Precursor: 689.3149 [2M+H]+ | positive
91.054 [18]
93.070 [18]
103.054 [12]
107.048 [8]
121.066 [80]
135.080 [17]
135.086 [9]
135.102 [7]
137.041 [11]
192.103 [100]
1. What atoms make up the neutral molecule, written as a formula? C19H21FN2O3
2. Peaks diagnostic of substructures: 91.054 = benzyl/tropylium
3. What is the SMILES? c1(OCC(=O)NCC)cccc(CNC(=O)c2cc(C)ccc2F)c1
4. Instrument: Bruker timsTOF Pro 2
5. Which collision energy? 60 eV
6. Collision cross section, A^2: 245.0
